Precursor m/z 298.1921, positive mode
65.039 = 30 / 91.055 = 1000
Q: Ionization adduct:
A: [M+H]+
Q: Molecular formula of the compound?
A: C18H23N3O
Q: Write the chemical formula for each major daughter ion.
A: 91.055 C7H7+; 65.039 C5H5+
Q: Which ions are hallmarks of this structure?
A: 91.055 = benzyl/tropylium
Q: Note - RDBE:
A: 9
Q: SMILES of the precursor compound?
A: CCc1n[nH]c(NC(=O)C2(Cc3ccccc3)CCC2)c1C
Q: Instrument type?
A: Bruker timsTOF Pro 2
Q: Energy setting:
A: 60 eV
Q: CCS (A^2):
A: 165.6
